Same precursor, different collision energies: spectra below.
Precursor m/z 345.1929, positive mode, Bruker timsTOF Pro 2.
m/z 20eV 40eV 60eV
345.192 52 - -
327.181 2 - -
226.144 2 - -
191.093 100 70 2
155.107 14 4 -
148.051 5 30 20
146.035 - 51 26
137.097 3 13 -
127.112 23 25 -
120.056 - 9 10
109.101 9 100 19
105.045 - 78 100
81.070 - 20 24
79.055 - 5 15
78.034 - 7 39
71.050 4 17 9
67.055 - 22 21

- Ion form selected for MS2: [M+H]+
- Chemical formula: C18H24N4O3
- Give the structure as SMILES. C(C)(C)C1OCCCC1C(=O)N(C)Cc1nc(-c2cccnc2)no1
